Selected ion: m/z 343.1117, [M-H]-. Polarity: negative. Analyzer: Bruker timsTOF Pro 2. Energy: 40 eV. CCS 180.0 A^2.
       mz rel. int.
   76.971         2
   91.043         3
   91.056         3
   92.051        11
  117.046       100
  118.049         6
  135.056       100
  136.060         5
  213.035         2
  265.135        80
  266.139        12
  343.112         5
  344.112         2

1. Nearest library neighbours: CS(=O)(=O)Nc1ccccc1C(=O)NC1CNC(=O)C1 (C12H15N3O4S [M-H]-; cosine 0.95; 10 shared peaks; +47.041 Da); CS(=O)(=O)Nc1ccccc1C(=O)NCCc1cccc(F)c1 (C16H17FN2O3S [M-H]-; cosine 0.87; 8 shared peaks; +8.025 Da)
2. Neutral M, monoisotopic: 344.1195
3. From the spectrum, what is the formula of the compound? C18H20N2O3S
4. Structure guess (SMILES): CS(=O)(=O)Nc1ccccc1C(=O)NC1CCCc2ccccc21
5. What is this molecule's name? 2-methanesulfonamido-N-(1,2,3,4-tetrahydronaphthalen-1-yl)benzamide
